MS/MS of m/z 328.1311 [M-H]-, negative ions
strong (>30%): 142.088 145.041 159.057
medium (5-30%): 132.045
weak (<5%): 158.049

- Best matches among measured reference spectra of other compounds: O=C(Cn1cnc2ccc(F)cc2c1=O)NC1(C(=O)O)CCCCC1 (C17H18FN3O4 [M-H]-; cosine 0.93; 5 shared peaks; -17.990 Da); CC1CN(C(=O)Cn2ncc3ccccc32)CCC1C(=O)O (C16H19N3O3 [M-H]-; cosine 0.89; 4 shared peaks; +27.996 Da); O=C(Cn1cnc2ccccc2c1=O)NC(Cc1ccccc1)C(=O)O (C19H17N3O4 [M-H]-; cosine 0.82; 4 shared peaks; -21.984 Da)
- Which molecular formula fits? C17H19N3O4
- Precursor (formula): C17H18N3O4-
- Annotated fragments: 159.057 C9H7N2O-; 145.041 C8H5N2O-; 142.088 C7H12NO2-
- Present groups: carboxylic acid; amide; benzene ring; pyrimidine
- SMILES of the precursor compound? O=C(Cn1cnc2ccccc2c1=O)NC1(C(=O)O)CCCCC1
- Instrument: Bruker timsTOF Pro 2
- Which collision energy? 40 eV
- CCS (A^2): 184.2
